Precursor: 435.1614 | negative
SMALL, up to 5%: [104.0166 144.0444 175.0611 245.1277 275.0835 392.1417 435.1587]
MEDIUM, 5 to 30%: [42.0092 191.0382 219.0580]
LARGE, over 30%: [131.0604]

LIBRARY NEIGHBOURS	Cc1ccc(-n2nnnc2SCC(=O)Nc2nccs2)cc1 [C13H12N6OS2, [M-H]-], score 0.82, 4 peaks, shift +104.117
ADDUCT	[M-H]-
CANDIDATE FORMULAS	C13H26FN10O2PS (+1.0 ppm), C12H33N6O5PS2 (-1.1 ppm), C22H24N6O2S (+1.2 ppm), C19H25FN6O3S (-1.4 ppm), C20H34FO3PS2 (+3.6 ppm); 100 CHNOPSFCl formulas within 5 ppm
FORMULA	C22H24N6O2S
PRECURSOR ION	C22H23N6O2S-
GROUPS	amide; methoxy; thioether; benzene ring; indole
SMILES	COc1ccc2c(CCNC(=O)C(C)Sc3nnnn3-c3cccc(C)c3)c[nH]c2c1
INSTRUMENT	Orbitrap ID-X
COLLISION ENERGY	NCE 15/20/60 merged
